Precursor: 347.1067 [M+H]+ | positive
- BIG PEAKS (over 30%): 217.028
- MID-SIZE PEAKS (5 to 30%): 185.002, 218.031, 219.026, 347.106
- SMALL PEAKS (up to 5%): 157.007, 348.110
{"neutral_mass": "346.0987", "formula": "C17H18N2O4S", "fragments": "185.002 C6H5N2O3S+", "groups": "ester, methoxy, sulfonamide, benzene ring, pyridine", "name": "methyl 5-[(1-phenylcyclobutyl)sulfamoyl]pyridine-2-carboxylate", "smiles": "C(=O)(OC)c1ccc(S(=O)(=O)NC2(c3ccccc3)CCC2)cn1", "instrument": "Bruker timsTOF Pro 2", "collision_energy": "20 eV", "ccs": "173.6"}
